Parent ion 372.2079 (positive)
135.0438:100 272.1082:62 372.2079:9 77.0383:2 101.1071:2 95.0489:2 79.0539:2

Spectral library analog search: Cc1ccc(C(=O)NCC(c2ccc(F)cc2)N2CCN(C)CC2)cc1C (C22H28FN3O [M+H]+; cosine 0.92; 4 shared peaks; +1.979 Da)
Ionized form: [M+H]+
Candidate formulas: C21H26FN3O2 (-0.8 ppm), C23H30ClNO (-2.6 ppm), C14H23F2N9O (+3.4 ppm), C16H29N5O3S (+4.1 ppm); 23 CHNOPSFCl formulas within 5 ppm
Determine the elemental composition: C21H26FN3O2
Can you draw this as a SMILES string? COc1ccccc1C(=O)NCC(c1ccc(F)cc1)N1CCN(C)CC1
Instrument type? Orbitrap ID-X
Which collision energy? stepped or merged NCE 20/30/60
